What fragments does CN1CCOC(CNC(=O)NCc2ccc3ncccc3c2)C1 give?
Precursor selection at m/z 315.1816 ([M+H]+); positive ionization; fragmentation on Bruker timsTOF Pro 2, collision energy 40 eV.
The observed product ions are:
88.077/18(C4H10NO+) 112.077/57(C6H10NO+) 114.092/81(C6H12NO+) 131.118/24(C6H15N2O+)
142.066/63(C10H8N+) 157.098/100(C7H13N2O2+) 159.093/34(C10H11N2+) 185.072/37(C11H9N2O+)
Ion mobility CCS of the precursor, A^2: 173.1
